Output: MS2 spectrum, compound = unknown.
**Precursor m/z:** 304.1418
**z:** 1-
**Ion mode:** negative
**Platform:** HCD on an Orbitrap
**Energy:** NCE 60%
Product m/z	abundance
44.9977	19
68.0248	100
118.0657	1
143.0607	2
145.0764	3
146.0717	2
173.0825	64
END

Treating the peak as [M+HCOO]- leaves a neutral of 304.1418 - 44.9982 = 259.1436 Da.
3 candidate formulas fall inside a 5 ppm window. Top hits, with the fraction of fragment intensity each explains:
C13H17N5O +1.1 ppm, 99%
C13H25NS2 +2.9 ppm, 10%
C10H18FN5O2 -3.3 ppm, 98%
Best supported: C13H17N5O, mass error +1.1 ppm, RDBE 8.
Peak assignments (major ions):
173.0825 C9H9N4-, loss of C5H9NO3
68.0248 C2H2N3-, loss of C12H16N2O3
Bond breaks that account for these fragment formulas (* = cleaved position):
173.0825 *Nc1cccc(Cn2cncn2)c1
68.0248 *n1cncn1
Taken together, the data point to 3-amino-2-methyl-N-{3-[(1H-1,2,4-triazol-1-yl)methyl]phenyl}propanamide (C13H17N5O; CC(CN)C(=O)Nc1cccc(Cn2cncn2)c1).
